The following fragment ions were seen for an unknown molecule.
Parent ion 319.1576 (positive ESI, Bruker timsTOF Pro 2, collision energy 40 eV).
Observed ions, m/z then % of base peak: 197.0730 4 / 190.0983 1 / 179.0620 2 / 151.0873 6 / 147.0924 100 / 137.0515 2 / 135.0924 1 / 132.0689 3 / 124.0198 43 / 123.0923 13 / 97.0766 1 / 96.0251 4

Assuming [M+H]+, subtracting the adduct gives 319.1576 - 1.0073 = 318.1503 Da for the neutral.
The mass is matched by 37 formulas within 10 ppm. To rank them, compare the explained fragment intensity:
C14H24FN2O3P -1.7 ppm, 100%
C16H19FN4O2 +3.5 ppm, 100%
C11H20ClFN8 +6.2 ppm, 100%
C9H16F2N10O +8.4 ppm, 100%
C13H20F2N4O3 -0.1 ppm, 99%
Tied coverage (C16H19FN4O2 / C11H20ClFN8). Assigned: C16H19FN4O2 | +3.5 ppm | RDBE 9
Identify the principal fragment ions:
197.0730 C9H10FN2O2+, loss of C7H10N2
124.0198 C6H3FNO+, loss of C10H17N3O
96.0251 C5H3FN+, loss of C11H17N3O2
Fragment-to-structure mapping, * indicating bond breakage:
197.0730 *C(CN(*)C(=O)c1ccncc1F)OC
124.0198 *C(=O)c1ccncc1F
96.0251 *c1ccncc1F
The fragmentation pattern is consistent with COC1CC(c2nc(C)c(C)[nH]2)N(C(=O)c2ccncc2F)C1, formula C16H19FN4O2.
